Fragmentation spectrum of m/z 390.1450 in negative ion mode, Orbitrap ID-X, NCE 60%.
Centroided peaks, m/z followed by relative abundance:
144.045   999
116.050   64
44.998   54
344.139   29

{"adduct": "[M+HCOO]-", "formula": "C21H19N3O2", "smiles": "Cn1cc(CCNC(=O)c2cc(=O)[nH]c3ccccc23)c2ccccc21"}
